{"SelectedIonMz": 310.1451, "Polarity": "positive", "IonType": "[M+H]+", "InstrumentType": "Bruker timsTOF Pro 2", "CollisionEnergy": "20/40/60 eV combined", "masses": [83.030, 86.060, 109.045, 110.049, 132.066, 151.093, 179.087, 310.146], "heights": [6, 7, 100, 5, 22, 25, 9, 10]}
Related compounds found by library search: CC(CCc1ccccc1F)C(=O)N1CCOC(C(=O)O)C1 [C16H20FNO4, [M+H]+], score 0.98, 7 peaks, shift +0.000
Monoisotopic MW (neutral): 309.1376
Possible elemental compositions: C16H20FNO4 (+0.6 ppm), C11H20F5NO3 (+4.8 ppm), C6H19ClF3N9 (-8.3 ppm); 30 CHNOPSFCl formulas within 10 ppm
Which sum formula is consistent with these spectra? C16H20FNO4
Which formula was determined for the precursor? C16H21FNO4+
Q: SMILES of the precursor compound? CC(CCc1cccc(F)c1)C(=O)N1CCOC(C(=O)O)C1
Common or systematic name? 4-[4-(3-fluorophenyl)-2-methylbutanoyl]morpholine-2-carboxylic acid
